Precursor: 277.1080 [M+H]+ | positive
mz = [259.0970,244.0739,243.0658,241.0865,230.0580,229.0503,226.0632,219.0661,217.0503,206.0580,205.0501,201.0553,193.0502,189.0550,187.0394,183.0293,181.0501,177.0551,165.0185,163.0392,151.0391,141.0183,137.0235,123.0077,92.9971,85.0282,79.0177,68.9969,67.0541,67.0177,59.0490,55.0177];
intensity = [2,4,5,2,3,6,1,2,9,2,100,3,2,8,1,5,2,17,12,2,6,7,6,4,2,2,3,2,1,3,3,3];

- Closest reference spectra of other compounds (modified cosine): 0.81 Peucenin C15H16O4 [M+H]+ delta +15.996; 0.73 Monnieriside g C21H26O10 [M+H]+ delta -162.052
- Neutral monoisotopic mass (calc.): 276.0998
- Formula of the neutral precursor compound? C15H16O5
- What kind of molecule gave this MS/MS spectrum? Benzopyrans / 1-benzopyrans
- Biosynthetic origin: Polyketides / Chromanes / Chromones
- Name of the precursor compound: Visammiol
- Structural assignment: Cc1cc(=O)c2c(O)c3c(cc2o1)OC(C(C)(C)O)C3
- Taxa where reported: Ammi visnaga, Angelica lucida, Angelica japonica, Angelica gmelinii
- Which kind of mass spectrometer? Orbitrap ID-X
- CE: NCE 60%
